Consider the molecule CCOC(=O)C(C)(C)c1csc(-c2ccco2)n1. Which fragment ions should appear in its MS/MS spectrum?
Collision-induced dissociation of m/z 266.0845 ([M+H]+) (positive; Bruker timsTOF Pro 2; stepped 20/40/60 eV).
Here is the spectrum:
m/z (Th)	Height [%]	ion
65.0387	2.1
97.0109	4.5
99.0265	2.4
130.0658	4.1
131.0732	6.2
149.0299	7.5	C8H7NS+
164.0534	9.6	C9H10NS+
192.0484	100.0	C10H10NOS+
266.0848	8.9	C13H16NO3S+
Collision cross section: 157.3
